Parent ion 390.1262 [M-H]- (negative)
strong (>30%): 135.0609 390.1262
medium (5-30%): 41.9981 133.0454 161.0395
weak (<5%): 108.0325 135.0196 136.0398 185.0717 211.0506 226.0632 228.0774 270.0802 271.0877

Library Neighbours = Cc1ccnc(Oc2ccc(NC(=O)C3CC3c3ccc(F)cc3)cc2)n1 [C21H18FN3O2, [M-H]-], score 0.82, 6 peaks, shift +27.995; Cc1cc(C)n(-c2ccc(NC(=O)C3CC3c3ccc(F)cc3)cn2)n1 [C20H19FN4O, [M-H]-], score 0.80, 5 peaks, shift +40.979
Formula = C22H18FN3O3
Precursor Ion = C22H17FN3O3-
Fragments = 228.0774 C12H10N3O2-; 135.0609 C9H8F-; 135.0196 C6H3N2O2-; 133.0454 C9H6F-; 41.9981 CNO-
Smiles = NC(=O)c1cccc(Oc2ccc(NC(=O)C3CC3c3ccc(F)cc3)cn2)c1
Instrument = Orbitrap ID-X
Collision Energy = merged NCE 20/45/60
